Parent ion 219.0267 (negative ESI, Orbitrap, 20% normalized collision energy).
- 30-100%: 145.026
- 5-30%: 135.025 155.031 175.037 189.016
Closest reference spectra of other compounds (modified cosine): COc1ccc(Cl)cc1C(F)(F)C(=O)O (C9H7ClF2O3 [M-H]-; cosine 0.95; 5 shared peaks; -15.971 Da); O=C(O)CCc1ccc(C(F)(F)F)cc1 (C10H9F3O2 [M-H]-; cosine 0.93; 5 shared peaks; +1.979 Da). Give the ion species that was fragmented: [M-H]-. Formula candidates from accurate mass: C5H6F2N6S (-1.3 ppm), C7H4N6O3 (-2.3 ppm), C15H8S (-3.2 ppm), C9H7F3O3 (-3.4 ppm); 9 CHNOPSFCl formulas within 5 ppm. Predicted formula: C9H7F3O3. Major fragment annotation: 189.016 C8H4F3O2-, 175.037 C8H6F3O-, 145.026 C7H4F3-. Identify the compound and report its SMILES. COc1cc(C(F)(F)F)ccc1C(=O)O.
